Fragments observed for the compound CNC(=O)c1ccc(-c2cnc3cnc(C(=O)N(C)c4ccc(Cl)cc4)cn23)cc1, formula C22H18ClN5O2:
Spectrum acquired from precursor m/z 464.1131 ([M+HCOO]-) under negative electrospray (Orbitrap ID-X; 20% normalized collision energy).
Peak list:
44.998 <1000>, 113.988 <90>, 219.001 <60>, 361.084 <102>, 418.106 <453> C22H17ClN5O2-
